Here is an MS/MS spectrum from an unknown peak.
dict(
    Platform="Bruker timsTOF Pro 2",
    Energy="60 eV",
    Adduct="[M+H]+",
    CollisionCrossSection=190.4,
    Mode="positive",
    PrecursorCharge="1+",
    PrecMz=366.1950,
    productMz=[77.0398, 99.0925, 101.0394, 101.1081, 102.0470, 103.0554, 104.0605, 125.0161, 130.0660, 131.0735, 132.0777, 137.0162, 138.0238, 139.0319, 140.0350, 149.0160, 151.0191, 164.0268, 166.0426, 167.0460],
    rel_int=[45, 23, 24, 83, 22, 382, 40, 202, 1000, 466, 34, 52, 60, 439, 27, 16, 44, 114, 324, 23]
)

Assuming [M+H]+, subtracting the adduct gives 366.1950 - 1.0073 = 365.1877 Da for the neutral.
Elemental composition C19H28ClN3O2 (+2.0 ppm, RDBE 7), picked from 42 formulas within 10 ppm.
MS2 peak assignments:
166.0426 C9H9ClN+, loss of C10H20N2O2
139.0319 C8H8Cl+, loss of C11H21N3O2
131.0735 C9H9N+, loss of C10H20ClN2O2
130.0660 C9H8N+, loss of C10H21ClN2O2
103.0554 C8H7+, loss of C11H22ClN3O2
Parts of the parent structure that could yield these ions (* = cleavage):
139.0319 *CC(*)c1ccccc1Cl
Spectrum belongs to 2-[2-(2-chlorophenyl)-5,5-dimethylmorpholin-4-yl]-1-(4-methylpiperazin-1-yl)ethan-1-one (C19H28ClN3O2); structure given as CN1CCN(C(=O)CN2CC(c3ccccc3Cl)OCC2(C)C)CC1.
